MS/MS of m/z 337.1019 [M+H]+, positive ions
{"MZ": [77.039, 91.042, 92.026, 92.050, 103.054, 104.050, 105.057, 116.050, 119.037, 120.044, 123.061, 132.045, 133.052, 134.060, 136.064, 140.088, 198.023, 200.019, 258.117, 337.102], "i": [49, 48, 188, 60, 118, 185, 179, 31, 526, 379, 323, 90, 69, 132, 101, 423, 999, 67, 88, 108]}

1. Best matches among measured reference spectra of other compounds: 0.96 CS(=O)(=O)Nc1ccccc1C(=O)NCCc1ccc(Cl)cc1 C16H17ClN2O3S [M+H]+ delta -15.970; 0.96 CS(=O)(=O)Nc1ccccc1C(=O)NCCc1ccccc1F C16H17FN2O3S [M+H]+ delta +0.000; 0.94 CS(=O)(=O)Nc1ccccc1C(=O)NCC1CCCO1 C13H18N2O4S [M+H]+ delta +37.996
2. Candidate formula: C16H17FN2O3S
3. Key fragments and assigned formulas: 198.023 C8H8NO3S+, 140.088 C8H11FN+, 119.037 C7H5NO+
4. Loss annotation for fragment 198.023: C8H10FN
5. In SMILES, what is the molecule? CS(=O)(=O)Nc1ccccc1C(=O)NCCc1cccc(F)c1
6. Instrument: Bruker timsTOF Pro 2
7. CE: 20/40/60 eV combined
8. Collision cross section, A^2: 171.7
